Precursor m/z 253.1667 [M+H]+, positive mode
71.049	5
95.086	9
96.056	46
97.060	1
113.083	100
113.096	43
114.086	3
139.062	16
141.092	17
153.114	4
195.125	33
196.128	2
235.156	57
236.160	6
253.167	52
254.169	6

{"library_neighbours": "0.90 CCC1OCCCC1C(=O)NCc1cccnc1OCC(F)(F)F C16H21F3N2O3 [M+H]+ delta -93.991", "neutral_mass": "252.1586", "candidate_formulas": "C9H21FN4O3 (-1.4 ppm), C12H20N4O2 (+3.2 ppm), C10H25N2O3P (-3.4 ppm), C11H25ClN2O2 (-4.1 ppm), C11H24O6 (+8.5 ppm); 6 CHNOPSFCl formulas within 10 ppm", "formula": "C12H20N4O2", "fragments": "235.156 C12H19N4O+; 195.125 C9H15N4O+; 141.092 C8H13O2+; 139.062 C5H7N4O+; 113.096 C7H13O+; 113.083 C4H9N4+; 96.056 C4H6N3+; 95.086 C7H11+", "smiles": "CCC1OCCCC1C(=O)NCc1ncn(C)n1", "instrument": "Bruker timsTOF Pro 2", "collision_energy": "20 eV", "ccs": "160.8"}
